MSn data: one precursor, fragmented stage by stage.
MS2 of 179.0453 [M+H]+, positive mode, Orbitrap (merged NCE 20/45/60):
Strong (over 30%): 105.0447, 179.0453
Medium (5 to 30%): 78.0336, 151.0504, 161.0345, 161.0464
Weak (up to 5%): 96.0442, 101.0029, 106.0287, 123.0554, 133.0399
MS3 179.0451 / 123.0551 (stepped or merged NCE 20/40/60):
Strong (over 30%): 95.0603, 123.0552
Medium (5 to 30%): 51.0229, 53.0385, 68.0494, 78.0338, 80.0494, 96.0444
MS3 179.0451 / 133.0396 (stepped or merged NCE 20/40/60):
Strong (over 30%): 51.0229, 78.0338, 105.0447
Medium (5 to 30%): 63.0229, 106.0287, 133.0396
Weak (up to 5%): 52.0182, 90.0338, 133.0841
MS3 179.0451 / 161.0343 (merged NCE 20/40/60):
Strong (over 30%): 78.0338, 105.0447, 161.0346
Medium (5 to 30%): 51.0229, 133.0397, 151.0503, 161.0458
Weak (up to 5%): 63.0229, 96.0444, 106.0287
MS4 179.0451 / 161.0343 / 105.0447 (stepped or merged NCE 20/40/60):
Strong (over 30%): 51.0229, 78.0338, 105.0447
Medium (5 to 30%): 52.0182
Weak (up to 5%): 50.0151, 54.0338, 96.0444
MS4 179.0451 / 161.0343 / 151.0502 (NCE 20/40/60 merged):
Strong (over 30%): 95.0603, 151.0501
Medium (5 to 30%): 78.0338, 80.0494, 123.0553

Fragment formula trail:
C8H7N2O3+, minus C2O2 gives C6H7N2O+
C8H7N2O3+, minus CH2O2 gives C7H5N2O+
C8H7N2O3+, minus H2O gives C8H5N2O2+, minus C2O2 gives C6H5N2+
- Best-fit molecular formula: C8H6N2O3
- 2D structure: O=C(O)c1cccc2[nH]c(=O)[nH]c12
